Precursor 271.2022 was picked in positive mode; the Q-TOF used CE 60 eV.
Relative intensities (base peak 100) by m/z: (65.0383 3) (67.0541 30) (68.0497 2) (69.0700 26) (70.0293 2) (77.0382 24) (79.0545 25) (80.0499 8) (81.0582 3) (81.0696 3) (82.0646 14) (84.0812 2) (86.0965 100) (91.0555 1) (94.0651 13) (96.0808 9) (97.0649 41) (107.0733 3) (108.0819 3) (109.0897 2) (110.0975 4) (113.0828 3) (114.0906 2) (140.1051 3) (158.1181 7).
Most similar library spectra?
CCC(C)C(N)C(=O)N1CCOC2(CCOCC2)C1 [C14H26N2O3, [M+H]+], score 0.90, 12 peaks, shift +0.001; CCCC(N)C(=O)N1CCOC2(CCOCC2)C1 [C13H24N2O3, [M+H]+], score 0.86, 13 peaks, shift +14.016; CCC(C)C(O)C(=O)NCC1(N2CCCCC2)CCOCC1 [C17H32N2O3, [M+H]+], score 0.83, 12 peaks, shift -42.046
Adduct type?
[M+H]+
Elemental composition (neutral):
C14H26N2O3
What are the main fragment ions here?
97.0649 C6H9O+, 86.0965 C5H12N+, 79.0545 C6H7+, 69.0700 C5H9+, 67.0541 C5H7+
Translate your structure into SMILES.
CCCCC(N)C(=O)N1CCOC2(CCOCC2)C1
What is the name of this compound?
2-amino-1-{1,9-dioxa-4-azaspiro[5.5]undecan-4-yl}hexan-1-one
